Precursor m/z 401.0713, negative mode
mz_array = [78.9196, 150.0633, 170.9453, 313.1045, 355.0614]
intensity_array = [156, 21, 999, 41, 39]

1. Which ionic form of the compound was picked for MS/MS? [M+HCOO]-
2. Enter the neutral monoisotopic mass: 356.0736
3. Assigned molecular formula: C15H21BrN2O3
4. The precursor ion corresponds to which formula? C16H22BrN2O5-
5. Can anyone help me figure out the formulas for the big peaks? 170.9453 C6H4BrO-, 78.9196 Br-
6. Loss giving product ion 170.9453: C10H18N2O4
7. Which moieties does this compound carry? amide, alcohol, secondary amine, benzene ring, piperidine, aryl bromide
8. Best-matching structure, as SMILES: O=C(NCC(O)COc1ccccc1Br)C1CCNCC1
9. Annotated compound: N-[3-(2-bromophenoxy)-2-hydroxypropyl]piperidine-4-carboxamide
10. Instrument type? Bruker timsTOF Pro 2
11. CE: stepped 20/40/60 eV
12. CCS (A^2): 187.4
